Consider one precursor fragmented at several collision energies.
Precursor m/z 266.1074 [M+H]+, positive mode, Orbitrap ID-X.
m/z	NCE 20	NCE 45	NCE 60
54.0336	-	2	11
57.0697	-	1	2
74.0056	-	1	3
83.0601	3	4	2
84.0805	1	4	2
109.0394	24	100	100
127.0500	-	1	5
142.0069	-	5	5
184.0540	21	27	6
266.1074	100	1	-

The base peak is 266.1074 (C11H16N5OS+) when the collision energy is low and 109.0394 (C5H5N2O+) when it is high.
Q: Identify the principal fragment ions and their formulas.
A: 184.0540 C7H10N3OS+, 109.0394 C5H5N2O+
Q: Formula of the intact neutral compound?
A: C11H15N5OS
Q: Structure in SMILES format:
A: n1(C)nccc1C(=O)Nc1nnc(CC(C)C)s1
